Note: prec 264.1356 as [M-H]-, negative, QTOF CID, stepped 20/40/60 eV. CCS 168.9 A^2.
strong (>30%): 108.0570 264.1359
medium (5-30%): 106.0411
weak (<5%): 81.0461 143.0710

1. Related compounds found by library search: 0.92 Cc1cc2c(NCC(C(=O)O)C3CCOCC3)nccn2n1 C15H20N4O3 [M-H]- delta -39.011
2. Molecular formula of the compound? C13H19N3O3
3. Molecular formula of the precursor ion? C13H18N3O3-
4. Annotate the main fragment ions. 108.0570 C5H6N3-; 106.0411 C5H4N3-
5. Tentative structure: Cc1cnc(NCC(C(=O)O)C2CCOCC2)nc1
